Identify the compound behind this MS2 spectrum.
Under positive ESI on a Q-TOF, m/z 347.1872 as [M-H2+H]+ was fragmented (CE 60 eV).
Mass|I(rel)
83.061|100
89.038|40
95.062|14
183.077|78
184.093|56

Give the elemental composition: C21H24N4O. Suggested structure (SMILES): CCN(C(=O)Cc1ccc(NCc2nccn2C)cc1)c1ccccc1.
